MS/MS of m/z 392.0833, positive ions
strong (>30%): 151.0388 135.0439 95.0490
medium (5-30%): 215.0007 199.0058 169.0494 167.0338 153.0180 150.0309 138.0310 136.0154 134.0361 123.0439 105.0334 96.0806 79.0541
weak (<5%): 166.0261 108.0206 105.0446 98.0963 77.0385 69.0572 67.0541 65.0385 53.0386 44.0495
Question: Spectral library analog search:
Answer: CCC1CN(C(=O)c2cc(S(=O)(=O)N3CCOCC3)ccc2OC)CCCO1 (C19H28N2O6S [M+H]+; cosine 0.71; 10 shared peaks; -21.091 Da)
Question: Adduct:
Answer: [M+H]+
Question: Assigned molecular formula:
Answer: C15H21NO7S2
Question: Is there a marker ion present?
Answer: 135.0439 = methylenedioxybenzyl or methoxybenzoyl; 105.0334 = benzoyl
Question: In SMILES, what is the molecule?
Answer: COc1ccc(S(=O)(=O)N2CCCC(S(C)(=O)=O)CC2)cc1C(=O)O
Question: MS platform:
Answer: Orbitrap ID-X
Question: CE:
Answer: 60% (normalized)
